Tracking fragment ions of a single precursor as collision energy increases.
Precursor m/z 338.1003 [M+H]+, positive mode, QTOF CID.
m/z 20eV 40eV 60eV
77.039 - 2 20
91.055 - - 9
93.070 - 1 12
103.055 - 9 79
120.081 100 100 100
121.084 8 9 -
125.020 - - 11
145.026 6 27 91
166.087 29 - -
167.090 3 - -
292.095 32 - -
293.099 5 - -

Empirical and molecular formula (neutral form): C17H14F3NO3. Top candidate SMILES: c1c(F)c(F)cc(F)c1CC(=O)NC(Cc1ccccc1)C(=O)O.
